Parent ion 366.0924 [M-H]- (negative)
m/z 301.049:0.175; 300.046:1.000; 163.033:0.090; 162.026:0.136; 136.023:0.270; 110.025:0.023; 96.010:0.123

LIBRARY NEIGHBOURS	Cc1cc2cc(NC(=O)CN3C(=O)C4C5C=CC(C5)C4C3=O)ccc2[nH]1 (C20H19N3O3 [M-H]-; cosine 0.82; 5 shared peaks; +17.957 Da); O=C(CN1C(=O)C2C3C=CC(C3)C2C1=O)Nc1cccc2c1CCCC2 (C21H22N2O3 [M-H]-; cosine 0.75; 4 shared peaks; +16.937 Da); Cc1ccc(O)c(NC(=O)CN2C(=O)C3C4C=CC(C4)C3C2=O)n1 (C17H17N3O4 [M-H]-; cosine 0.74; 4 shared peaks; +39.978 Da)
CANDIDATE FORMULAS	C12H22F4NO3PS (+0.7 ppm), C19H17N3O3S (+1.7 ppm), C12H25F3NO2PS2 (-5.4 ppm), C11H16ClF2N7O3 (+7.0 ppm); 118 CHNOPSFCl formulas within 10 ppm
FORMULA	C19H17N3O3S
PRECURSOR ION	C19H16N3O3S-
FRAGMENTS	300.046 C14H10N3O3S-, 162.026 C8H6N2S-, 136.023 C7H6NS-
SMILES	O=C(CN1C(=O)C2C3C=CC(C3)C2C1=O)Nc1sc2c(c1C#N)CCC2
INSTRUMENT	Bruker timsTOF Pro 2
COLLISION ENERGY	40 eV
CCS	188.6
